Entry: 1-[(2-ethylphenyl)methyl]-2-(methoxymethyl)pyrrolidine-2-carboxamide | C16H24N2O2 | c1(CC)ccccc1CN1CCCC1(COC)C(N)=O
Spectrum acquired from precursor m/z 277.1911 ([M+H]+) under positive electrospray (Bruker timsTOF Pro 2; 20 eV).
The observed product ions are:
strong (>30%): 119.086 [C9H11+] 232.170 [C15H22NO+] 277.192 [C16H25N2O2+]
medium (5-30%): 114.092 [C6H12NO+] 245.166 [C15H21N2O+]
weak (<5%): 91.055 [C7H7+] 117.070 [C9H9+] 157.098 [C7H13N2O2+]
